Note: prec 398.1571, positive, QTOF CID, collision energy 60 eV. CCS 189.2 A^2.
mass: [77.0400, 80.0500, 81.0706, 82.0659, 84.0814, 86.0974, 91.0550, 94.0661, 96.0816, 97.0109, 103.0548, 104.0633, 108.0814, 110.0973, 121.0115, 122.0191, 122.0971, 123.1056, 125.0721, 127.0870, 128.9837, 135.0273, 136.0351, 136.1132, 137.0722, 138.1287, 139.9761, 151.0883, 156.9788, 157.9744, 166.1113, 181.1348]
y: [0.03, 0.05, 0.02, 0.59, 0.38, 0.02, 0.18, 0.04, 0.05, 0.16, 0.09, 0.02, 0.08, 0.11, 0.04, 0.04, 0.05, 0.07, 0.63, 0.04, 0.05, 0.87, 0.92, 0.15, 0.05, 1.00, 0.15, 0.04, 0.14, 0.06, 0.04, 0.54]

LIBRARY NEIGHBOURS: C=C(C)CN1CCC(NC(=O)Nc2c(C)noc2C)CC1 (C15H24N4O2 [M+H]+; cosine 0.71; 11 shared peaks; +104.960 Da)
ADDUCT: [M+H]+
NEUTRAL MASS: 397.1494
FORMULA: C18H27N3O3S2
SMILES: C=C(C)CN1CCC(NC(=O)NC2CC(C)S(=O)(=O)c3sccc32)CC1
